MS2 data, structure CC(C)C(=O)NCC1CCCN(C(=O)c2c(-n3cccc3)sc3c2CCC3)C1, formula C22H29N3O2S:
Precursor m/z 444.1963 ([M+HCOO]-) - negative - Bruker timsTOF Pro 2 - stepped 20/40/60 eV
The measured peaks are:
137.031 25 C7H7NS-
188.048 11
188.055 81 C11H10NS-
279.084 4
331.150 26 C18H23N2O2S-
398.190 100 C22H28N3O2S-
399.218 14
Collision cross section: 200.3
